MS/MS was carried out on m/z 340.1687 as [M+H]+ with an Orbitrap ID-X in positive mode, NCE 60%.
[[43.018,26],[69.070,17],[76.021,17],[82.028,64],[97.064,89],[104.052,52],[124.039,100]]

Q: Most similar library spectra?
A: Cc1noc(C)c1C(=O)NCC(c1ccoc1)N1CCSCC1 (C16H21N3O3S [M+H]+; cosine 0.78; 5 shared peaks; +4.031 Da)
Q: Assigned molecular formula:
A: C16H25N3O3S
Q: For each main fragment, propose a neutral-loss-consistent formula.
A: 124.039 C6H6NO2+; 97.064 C6H9O+; 82.028 C4H4NO+
Q: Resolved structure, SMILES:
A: n1oc(C)c(C(=O)NCC2(N3CCSCC3)CCOCC2)c1C
